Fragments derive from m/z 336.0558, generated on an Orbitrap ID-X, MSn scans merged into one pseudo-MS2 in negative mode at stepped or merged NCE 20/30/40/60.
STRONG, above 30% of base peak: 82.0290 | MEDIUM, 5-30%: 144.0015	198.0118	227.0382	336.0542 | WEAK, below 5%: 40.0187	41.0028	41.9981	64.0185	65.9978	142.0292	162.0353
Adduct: [M-H]-
Formula: C15H13ClFN3O3
Smiles: c1(F)ccc(NC(=O)C2CN(C(=O)c3cc(C)on3)C2)cc1Cl
